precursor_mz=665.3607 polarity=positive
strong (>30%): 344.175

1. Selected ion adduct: [2M+Na]+
2. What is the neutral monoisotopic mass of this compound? 321.1853
3. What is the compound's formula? C17H24FN3O2
4. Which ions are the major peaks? 344.175 C17H24FN3NaO2+
5. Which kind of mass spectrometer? Bruker timsTOF Pro 2
6. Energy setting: 40 eV
7. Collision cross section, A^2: 254.6
